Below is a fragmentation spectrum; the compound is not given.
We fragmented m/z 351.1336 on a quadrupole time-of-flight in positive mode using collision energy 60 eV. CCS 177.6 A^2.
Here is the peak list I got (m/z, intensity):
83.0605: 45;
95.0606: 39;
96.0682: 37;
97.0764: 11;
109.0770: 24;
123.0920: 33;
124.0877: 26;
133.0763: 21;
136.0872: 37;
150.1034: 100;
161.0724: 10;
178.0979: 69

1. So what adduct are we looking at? [M+H]+
2. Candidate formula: C15H19ClN6O2
3. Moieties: amide, lactam, imidazole, pyrazole, aryl chloride
4. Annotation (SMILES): Cn1ccnc1C1NC(=O)CCC1NC(=O)CCn1cc(Cl)cn1
